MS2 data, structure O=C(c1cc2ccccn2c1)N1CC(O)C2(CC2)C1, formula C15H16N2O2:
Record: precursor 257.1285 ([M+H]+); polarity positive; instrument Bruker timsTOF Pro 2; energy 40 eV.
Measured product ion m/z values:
144.0452/100(C9H6NO+) 116.0502/89(C8H6N+) 94.0658/4(C6H8N+) 89.0393/10 79.0551/7(C6H7+) 77.0396/9(C6H5+).
CCS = 160.5
